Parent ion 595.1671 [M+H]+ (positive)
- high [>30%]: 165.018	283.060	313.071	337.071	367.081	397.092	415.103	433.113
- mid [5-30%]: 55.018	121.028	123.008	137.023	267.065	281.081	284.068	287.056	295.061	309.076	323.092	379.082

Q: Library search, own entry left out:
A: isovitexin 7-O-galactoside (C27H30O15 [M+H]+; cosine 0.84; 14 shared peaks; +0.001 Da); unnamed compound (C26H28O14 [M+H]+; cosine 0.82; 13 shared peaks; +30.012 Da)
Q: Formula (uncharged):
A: C27H30O15
Q: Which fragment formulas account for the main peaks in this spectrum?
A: 433.113 C21H21O10+, 415.103 C21H19O9+, 397.092 C21H17O8+, 379.082 C21H15O7+, 367.081 C20H15O7+, 337.071 C19H13O6+, 313.071 C17H13O6+, 283.060 C16H11O5+
Q: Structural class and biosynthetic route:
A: Shikimates and Phenylpropanoids > Flavonoids
Q: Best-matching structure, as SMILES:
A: O=c1cc(-c2ccc(O)cc2)oc2c(C3OC(CO)C(O)C(O)C3OC3OC(CO)C(O)C(O)C3O)c(O)cc(O)c12
Q: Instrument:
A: Orbitrap ID-X, MSn scans merged into one pseudo-MS2
Q: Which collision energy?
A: merged NCE 20/30/40/60
